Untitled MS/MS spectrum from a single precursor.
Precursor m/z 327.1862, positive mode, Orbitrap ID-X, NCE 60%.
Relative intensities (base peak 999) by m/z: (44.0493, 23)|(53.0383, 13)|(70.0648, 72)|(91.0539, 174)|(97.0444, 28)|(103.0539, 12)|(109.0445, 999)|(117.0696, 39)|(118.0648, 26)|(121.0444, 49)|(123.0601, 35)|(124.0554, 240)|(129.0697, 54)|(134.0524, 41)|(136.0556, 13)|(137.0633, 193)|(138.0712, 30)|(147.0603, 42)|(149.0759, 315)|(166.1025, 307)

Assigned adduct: [M+H]+. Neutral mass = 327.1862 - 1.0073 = 326.1789 Da.
Formula: C20H23FN2O, -1.6 ppm, RDBE 10 (one of 14 candidates at 5 ppm).
Peak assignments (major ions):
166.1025 C10H13FN+, loss of C10H11NO
149.0759 C10H10F+, loss of C10H14N2O
137.0633 C8H8FN+, loss of C12H16NO
109.0445 C7H6F+, loss of C13H18N2O; fluorobenzyl
91.0539 C7H7+, loss of C13H17FN2O; benzyl/tropylium
Putative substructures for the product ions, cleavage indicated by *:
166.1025 *NCC1(c2ccc(F)cc2)CC1
149.0759 *CC1(c2ccc(F)cc2)CC1
91.0539 *Cc1ccccc1
This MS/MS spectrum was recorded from O=C(NCCCc1ccccc1)NCC1(c2ccc(F)cc2)CC1, which has the formula C20H23FN2O.
